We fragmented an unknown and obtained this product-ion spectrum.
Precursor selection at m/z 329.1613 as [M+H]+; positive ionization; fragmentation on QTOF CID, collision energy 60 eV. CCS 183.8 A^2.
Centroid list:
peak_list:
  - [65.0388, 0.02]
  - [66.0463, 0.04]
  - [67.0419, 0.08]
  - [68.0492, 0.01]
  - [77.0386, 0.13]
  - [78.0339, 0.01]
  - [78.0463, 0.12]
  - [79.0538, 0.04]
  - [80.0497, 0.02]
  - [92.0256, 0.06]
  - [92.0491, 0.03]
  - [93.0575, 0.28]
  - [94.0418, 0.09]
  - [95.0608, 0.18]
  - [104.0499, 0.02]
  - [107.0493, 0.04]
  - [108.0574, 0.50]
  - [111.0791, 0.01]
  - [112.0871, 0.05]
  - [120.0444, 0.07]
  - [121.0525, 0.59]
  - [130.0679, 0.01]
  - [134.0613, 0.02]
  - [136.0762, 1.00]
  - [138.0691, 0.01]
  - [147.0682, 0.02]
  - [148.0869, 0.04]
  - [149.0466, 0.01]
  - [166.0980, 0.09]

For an [M+H]+ ion, the uncharged species has mass 329.1613 - 1.0073 = 328.1540 Da.
Taking C17H20N4O3 from the 44 candidates at 10 ppm (+1.5 ppm error, RDBE 10).
Which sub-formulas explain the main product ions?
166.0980 C8H12N3O+, loss of C9H9NO2
136.0762 C8H10NO+, loss of C9H11N3O2
108.0574 C5H6N3+, loss of C12H15NO3
95.0608 C5H7N2+, loss of C12H14N2O3
94.0418 C4H4N3+, loss of C13H17NO3
93.0575 C6H7N+, loss of C11H14N3O3
78.0463 C6H6+, loss of C11H15N4O3
77.0386 C6H5+, loss of C11H16N4O3; phenyl
67.0419 C4H5N+, loss of C13H16N3O3
For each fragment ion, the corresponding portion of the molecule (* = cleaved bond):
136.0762 *CN(*)c1ccc(OC)cc1
108.0574 *Nc1c(C)n[nH]c1C
95.0608 *c1c(C)n[nH]c1C
78.0463 *c1ccc(*)cc1
Compound: c1(C)[nH]nc(C)c1NC(=O)C1CC(=O)N(c2ccc(OC)cc2)C1; Formula: C17H20N4O3
